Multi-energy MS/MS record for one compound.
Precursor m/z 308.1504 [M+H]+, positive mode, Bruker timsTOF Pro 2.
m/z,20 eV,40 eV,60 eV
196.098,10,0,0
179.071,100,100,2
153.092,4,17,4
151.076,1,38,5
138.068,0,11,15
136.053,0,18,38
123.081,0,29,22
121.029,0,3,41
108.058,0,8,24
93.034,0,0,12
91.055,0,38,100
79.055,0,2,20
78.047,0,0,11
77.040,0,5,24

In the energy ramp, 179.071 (C10H11O3+) starts as the base peak and 91.055 (C7H7+) ends as it.
- What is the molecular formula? C16H21NO5
- SMILES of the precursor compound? COc1cc(C(=O)NC(CC(=O)O)C2CC2)cc(OC)c1C
